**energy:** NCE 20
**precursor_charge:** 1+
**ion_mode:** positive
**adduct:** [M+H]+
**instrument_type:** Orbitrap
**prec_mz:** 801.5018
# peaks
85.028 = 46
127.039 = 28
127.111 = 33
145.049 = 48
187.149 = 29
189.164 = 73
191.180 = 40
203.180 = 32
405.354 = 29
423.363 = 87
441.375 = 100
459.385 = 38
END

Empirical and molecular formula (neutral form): C42H72O14
Groups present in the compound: alcohol, glycoside, steroid-type tetracycle
So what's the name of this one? Mogroside IIe
Molecular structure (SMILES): CC(CCC(OC1OC(CO)C(O)C(O)C1O)C(C)(C)O)C1CCC2(C)C3CC=C4C(CCC(OC5OC(CO)C(O)C(O)C5O)C4(C)C)C3(C)C(O)CC12C
